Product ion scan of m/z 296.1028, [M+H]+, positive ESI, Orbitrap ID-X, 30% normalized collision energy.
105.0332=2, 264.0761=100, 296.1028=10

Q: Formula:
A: C16H13N3O3
Q: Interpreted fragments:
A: 264.0761 C15H10N3O2+
Q: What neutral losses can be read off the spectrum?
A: CH4O (methanol) to 264.0761
Q: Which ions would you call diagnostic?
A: 105.0332 = benzoyl
Q: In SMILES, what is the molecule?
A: COC(=O)Nc1nc2ccc(C(=O)c3ccccc3)cc2[nH]1
Q: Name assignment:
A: mebendazole
